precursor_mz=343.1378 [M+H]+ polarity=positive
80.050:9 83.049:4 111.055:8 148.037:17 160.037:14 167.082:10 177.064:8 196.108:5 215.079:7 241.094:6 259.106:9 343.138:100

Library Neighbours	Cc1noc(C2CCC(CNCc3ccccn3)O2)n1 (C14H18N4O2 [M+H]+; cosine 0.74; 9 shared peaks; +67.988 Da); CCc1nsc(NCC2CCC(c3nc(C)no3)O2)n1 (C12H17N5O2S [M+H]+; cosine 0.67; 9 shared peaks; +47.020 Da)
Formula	C15H17F3N4O2
Smiles	Cc1noc(C2CCC(CNCc3ncccc3C(F)(F)F)O2)n1
Instrument	Bruker timsTOF Pro 2
Collision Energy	stepped 20/40/60 eV
Ccs	170.8
